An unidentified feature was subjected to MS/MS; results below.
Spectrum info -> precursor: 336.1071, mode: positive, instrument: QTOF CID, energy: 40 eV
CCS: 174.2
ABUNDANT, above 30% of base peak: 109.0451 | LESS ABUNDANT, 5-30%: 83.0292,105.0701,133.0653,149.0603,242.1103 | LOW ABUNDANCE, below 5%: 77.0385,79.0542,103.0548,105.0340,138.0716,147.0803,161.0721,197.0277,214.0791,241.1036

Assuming [M+H]+, subtracting the adduct gives 336.1071 - 1.0073 = 335.0998 Da for the neutral.
73 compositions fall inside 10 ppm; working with C17H18FNO3S (+2.0 ppm; RDBE 9).
How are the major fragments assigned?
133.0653 C9H9O+, loss of C8H10FNO2S
109.0451 C7H6F+, loss of C10H13NO3S; fluorobenzyl
105.0701 C8H9+, loss of C9H10FNO3S
Fragment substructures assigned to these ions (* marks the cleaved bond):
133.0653 *c1ccc2c(c1)CCCO2
109.0451 *Cc1cccc(F)c1
With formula C17H18FNO3S, the structure that explains the spectrum is S(=O)(=O)(c1ccc2c(c1)CCCO2)N(C)Cc1cccc(F)c1.
Be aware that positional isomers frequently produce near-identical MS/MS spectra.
